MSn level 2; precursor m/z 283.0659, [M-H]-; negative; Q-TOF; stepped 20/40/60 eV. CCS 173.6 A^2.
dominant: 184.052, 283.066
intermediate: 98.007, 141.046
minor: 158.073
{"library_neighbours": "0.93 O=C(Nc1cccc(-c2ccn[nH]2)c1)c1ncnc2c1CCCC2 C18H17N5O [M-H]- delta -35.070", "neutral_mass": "284.0732", "formula": "C14H12N4OS", "groups": "amide, benzene ring, imidazole, thiazole", "smiles": "Cc1nc(C(=O)Nc2cccc(-c3ncc[nH]3)c2)cs1", "name": "N-[3-(1H-imidazol-2-yl)phenyl]-2-methyl-1,3-thiazole-4-carboxamide"}
